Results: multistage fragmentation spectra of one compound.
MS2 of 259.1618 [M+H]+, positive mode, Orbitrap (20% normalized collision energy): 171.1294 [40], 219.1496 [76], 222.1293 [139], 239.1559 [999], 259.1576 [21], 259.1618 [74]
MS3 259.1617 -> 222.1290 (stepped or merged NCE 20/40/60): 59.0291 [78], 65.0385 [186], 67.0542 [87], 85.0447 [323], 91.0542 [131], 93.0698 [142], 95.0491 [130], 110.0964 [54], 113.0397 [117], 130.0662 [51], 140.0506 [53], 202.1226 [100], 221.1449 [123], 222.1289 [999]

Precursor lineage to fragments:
C13H21F2N2O+ -(FH4N)-> C13H17FNO+
formula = C13H20F2N2O
smiles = CC(F)(F)C1(C(=O)N2CC3CCCC3(N)C2)CC1
